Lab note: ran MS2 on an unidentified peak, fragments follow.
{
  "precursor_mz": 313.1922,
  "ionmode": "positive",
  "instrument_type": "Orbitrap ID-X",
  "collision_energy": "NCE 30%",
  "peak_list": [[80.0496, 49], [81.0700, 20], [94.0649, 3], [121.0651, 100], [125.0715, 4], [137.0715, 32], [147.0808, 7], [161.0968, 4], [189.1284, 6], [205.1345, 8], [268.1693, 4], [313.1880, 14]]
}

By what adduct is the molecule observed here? [M+H]+
Formula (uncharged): C19H24N2O2
Putative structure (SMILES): c1cccn1CC(=O)N1CCCCC(c2ccc(OC)cc2)C1
